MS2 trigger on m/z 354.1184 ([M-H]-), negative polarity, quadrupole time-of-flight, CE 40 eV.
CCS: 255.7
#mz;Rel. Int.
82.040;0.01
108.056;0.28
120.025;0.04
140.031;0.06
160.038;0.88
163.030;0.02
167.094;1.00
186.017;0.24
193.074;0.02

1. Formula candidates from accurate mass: C15H16F3N5O2 (+0.2 ppm), C10H22FN7O2S2 (-1.0 ppm), C18H23F2NS2 (+4.7 ppm); 71 CHNOPSFCl formulas within 10 ppm
2. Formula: C15H16F3N5O2
3. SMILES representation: O=C(Cc1cnccc1C(F)(F)F)NCC1CCC(c2ncn[nH]2)O1
4. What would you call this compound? N-{[(2R,5S)-5-(1H-1,2,4-triazol-5-yl)oxolan-2-yl]methyl}-2-[4-(trifluoromethyl)pyridin-3-yl]acetamide
